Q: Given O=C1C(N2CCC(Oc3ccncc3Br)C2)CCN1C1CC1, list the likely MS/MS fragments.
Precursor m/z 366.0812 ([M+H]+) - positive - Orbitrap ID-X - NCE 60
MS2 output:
strong (30-100%) | 70.0650, 96.0807
medium (5-30%) | 68.0493, 69.0572, 98.0963, 108.0807, 165.1388, 193.1337
